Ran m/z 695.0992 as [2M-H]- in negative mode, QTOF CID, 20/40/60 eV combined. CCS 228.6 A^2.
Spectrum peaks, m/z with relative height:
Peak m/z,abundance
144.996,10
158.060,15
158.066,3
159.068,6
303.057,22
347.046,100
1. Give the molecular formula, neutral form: C14H12N4O5S
2. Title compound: 5-methyl-4-{[4-(4H-1,2,4-triazol-3-yl)phenyl]sulfamoyl}furan-2-carboxylic acid
3. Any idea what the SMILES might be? Cc1oc(C(=O)O)cc1S(=O)(=O)Nc1ccc(-c2nnc[nH]2)cc1
